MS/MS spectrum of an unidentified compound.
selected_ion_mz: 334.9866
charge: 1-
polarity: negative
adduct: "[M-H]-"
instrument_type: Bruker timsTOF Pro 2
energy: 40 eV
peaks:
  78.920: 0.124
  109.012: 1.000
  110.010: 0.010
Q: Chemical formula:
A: C14H13BrN2OS
Q: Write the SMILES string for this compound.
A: O=C(NCCSc1ccccc1)c1ccncc1Br
Q: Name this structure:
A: 3-bromo-N-[2-(phenylsulfanyl)ethyl]pyridine-4-carboxamide
